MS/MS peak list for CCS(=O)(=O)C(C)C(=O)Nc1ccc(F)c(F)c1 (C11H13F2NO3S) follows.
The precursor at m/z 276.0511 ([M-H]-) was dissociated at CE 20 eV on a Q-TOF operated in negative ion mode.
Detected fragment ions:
63.962:3 93.002:100 121.033:67 128.031:4 154.011:7 276.051:37
CCS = 155.7
